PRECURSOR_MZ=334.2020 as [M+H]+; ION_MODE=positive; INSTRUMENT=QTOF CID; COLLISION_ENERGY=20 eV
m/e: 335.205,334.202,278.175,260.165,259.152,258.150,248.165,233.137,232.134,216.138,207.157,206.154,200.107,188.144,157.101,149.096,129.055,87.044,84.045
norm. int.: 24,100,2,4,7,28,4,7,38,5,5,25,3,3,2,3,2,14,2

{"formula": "C19H27NO4", "smiles": "Cc1ccc(C)c(C2CN(C(=O)CC3OCCCO3)C(C)CO2)c1"}
